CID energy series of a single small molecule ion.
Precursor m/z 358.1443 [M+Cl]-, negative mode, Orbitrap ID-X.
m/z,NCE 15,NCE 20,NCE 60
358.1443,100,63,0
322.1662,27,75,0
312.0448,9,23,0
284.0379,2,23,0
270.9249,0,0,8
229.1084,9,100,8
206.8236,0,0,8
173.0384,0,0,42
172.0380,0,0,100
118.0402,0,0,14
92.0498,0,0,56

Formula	C18H21N5O
Smiles	CC(C)CC(NC(=O)Nc1ccccc1)c1nnc2ccccn12
